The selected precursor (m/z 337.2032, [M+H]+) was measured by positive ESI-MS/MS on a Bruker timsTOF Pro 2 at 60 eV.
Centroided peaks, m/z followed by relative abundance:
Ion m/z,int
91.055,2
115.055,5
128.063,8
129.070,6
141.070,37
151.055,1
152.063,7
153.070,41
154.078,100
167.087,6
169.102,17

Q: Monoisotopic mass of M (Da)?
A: 336.1950
Q: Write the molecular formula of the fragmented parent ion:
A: C20H25N4O+
Q: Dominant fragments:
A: 154.078 C12H10+; 153.070 C12H9+; 141.070 C11H9+
Q: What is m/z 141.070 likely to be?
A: C11H9+
Q: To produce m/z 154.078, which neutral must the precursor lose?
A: C8H15N4O
Q: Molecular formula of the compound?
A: C20H24N4O
Q: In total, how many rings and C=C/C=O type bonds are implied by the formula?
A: 11
Q: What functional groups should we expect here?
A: tertiary amine, benzene ring, morpholine
Q: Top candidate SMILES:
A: CCc1ccc2ccccc2c1CN1CCOCC1c1ncnn1C
